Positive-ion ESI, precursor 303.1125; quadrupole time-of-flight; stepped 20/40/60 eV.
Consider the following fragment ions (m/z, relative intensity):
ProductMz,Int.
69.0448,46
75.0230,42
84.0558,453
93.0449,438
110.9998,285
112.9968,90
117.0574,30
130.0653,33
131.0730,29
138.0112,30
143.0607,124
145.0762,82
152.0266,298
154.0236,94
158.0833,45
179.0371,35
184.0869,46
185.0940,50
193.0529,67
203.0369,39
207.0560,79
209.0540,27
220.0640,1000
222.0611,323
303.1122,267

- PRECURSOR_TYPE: [M+H]+
- Monoisotopic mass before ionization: 302.1047
- Which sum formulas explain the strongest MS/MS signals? 220.0640 C11H11ClN3+; 93.0449 C5H5N2+; 84.0558 C3H6N3+
- Which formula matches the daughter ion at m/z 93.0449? C5H5N2+
- Empirical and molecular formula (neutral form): C14H15ClN6
- Does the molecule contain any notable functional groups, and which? aniline nitrogen, benzene ring, pyrazole, aryl chloride
- Structure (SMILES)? n1(-c2cccc(Cl)c2)ncc(NCc2ncnn2C)c1C
